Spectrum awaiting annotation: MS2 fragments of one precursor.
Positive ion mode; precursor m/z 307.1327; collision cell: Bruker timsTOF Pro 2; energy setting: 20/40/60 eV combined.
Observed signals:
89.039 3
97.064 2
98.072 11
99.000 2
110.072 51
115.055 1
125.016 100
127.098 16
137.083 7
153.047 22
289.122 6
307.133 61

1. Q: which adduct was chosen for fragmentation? [M+H]+
2. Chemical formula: C15H19ClN4O
3. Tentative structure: Cn1cnnc1CCNC(=O)C(C)(C)c1ccccc1Cl
4. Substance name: 2-(2-chlorophenyl)-2-methyl-N-[2-(4-methyl-4H-1,2,4-triazol-3-yl)ethyl]propanamide
